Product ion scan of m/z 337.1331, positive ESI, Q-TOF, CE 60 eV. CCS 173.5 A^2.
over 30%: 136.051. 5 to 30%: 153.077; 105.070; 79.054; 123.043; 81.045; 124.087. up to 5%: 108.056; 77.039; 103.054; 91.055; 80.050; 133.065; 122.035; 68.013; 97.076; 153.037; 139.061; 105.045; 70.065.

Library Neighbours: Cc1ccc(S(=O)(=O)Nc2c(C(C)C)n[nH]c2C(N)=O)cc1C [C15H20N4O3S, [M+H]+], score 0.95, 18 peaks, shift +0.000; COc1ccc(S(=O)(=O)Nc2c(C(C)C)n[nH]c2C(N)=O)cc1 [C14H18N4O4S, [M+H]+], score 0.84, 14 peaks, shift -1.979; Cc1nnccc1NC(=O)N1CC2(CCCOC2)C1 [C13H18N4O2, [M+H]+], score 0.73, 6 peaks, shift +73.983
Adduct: [M+H]+
Formula: C15H20N4O3S
Precursor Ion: C15H21N4O3S+
Fragments: 153.077 C6H9N4O+; 136.051 C6H6N3O+; 124.087 C6H10N3+; 105.070 C8H9+; 79.054 C6H7+
Smiles: CCc1cccc(S(=O)(=O)Nc2c(C(C)C)n[nH]c2C(N)=O)c1
